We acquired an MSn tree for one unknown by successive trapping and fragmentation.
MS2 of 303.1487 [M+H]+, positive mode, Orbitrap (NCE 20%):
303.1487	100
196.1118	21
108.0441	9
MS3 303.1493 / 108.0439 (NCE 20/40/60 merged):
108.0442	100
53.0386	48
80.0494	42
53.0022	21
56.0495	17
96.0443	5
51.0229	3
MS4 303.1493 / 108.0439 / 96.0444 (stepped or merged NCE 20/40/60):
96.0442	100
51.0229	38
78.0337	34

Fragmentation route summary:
C20H19N2O+, minus C14H13N gives C6H6NO+, minus C gives C5H6NO+
Which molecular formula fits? C20H18N2O
Structure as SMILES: O=C(c1cccnc1)N(Cc1ccccc1)Cc1ccccc1
Exam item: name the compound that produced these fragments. N,N-dibenzylpyridine-3-carboxamide
